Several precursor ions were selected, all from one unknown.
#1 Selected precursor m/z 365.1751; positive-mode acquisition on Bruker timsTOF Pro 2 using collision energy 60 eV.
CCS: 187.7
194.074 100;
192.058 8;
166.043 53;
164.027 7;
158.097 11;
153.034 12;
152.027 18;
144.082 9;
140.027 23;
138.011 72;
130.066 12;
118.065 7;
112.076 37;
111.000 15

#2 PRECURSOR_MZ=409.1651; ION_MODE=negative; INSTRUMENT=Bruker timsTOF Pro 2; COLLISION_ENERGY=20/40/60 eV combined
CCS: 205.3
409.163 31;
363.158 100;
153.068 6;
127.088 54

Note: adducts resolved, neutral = 364.1678 from 365.1751 as [M+H]+, 364.1669 from 409.1651 as [M+HCOO]-.
Proposed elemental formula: C18H25ClN4O2. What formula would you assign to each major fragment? from the [M+H]+ precursor, 194.074 C11H13ClN+, 166.043 C9H9ClN+, 140.027 C7H7ClN+, 138.011 C7H5ClN+, 112.076 C6H10NO+. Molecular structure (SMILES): O=C(NCCNC(=O)C1CC1)NC1CCCN(c2ccccc2Cl)C1.
